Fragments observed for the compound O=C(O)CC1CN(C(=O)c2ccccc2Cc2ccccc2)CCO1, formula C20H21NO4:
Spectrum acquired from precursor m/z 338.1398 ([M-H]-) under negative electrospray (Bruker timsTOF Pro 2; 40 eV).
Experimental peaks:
mz | Abundance | ion
165.0709 | 100 | C13H9-
211.0787 | 5 | 
212.0802 | 5 | 
